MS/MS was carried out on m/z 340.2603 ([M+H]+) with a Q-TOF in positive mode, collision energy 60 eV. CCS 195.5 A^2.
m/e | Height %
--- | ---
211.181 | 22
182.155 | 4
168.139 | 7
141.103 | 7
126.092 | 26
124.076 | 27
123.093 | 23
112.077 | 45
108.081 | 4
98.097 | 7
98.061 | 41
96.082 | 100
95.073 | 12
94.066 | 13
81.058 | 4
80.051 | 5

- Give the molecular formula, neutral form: C18H33N3O3
- Please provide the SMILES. CC(C)C(C)NC(=O)C1CCN(CC(=O)NC2CCOCC2)CC1
